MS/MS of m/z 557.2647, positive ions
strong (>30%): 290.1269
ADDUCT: [2M+Na]+
FORMULA: C16H17N3O
FRAGMENTS: 290.1269 C16H17N3NaO+
INSTRUMENT: Bruker timsTOF Pro 2
COLLISION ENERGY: stepped 20/40/60 eV
CCS: 224.0
